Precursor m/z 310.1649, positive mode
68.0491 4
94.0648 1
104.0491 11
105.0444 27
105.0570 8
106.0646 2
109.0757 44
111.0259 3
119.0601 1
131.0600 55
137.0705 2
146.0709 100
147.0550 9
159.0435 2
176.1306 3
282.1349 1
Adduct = [M+H]+
Neutral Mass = 309.1590
Formula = C17H19N5O
Groups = pyridine, pyrazole
Smiles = Cn1cc(Cc2nc(C3(c4ccncc4)CCC3)no2)c(C)n1
Instrument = Orbitrap ID-X
Collision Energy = NCE 60
